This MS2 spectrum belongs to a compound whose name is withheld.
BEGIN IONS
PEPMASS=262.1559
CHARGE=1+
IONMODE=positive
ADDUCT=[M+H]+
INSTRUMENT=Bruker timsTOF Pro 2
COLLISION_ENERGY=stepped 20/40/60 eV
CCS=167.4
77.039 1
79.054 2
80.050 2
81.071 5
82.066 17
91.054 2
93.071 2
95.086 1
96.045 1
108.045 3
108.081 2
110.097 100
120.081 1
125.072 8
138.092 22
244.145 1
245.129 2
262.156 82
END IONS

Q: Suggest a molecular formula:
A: C14H19N3O2
Q: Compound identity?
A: rac-(3aR,6aS)-N-[(5-hydroxypyridin-3-yl)methyl]-octahydrocyclopenta[b]pyrrole-3a-carboxamide
Q: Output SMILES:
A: O=C(NCc1cncc(O)c1)C12CCCC1NCC2
